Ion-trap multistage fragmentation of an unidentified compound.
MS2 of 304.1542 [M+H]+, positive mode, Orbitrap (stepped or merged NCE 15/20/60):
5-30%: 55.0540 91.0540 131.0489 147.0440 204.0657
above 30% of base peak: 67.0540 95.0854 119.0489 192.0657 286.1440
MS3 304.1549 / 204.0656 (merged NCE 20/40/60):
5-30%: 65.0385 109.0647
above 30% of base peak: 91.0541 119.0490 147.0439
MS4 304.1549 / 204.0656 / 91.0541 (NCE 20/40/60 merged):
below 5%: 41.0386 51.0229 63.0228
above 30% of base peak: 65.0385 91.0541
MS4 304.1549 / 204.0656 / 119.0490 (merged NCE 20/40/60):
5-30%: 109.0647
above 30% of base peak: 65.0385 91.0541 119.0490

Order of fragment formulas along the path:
C17H22NO4+, minus C6H12O gives C11H10NO3+, minus C4H3NO3 gives C7H7+
C17H22NO4+, minus C6H12O gives C11H10NO3+, minus C3H3NO2 gives C8H7O+
1. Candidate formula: C17H21NO4
2. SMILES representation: O=C1OC(C(=O)NCC2(O)CCCCC2)Cc2ccccc21
